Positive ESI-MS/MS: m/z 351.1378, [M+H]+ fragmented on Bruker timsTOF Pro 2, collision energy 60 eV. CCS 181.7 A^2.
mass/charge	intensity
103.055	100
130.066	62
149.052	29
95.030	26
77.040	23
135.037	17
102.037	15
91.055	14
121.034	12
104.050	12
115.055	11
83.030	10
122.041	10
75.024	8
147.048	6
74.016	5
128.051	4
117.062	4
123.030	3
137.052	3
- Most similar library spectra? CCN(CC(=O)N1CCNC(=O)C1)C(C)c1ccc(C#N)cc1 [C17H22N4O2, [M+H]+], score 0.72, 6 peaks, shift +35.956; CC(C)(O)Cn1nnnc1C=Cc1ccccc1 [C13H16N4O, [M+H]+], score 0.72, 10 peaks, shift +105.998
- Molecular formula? C18H15FN6O
- Key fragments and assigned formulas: 149.052 C8H6FN2+, 137.052 C7H6FN2+, 135.037 C7H4FN2+, 95.030 C6H4F+
- Record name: 1-{[3-(2-fluorophenyl)-1,2,4-oxadiazol-5-yl]methyl}-5-(2-phenylethyl)-1H-1,2,3,4-tetrazole
- Structure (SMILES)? Fc1ccccc1-c1noc(Cn2nnnc2CCc2ccccc2)n1
